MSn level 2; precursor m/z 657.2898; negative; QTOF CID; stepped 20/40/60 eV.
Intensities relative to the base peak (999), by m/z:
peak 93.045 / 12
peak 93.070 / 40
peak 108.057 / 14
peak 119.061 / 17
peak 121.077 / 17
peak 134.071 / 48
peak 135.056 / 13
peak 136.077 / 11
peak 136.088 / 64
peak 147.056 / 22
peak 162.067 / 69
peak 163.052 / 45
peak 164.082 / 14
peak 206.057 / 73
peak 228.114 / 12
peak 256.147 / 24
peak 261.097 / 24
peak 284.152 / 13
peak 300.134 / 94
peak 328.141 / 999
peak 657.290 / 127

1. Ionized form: [2M-H]-
2. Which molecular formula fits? C16H19N5O3
3. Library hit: 4-{3-[3-(but-3-yn-1-yl)-3H-diazirin-3-yl]propanamido}-4H,5H,6H,7H-pyrazolo[1,5-a]pyridine-2-carboxylic acid
4. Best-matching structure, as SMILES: C#CCCC1(CCC(=O)NC2CCCn3nc(C(=O)O)cc32)N=N1
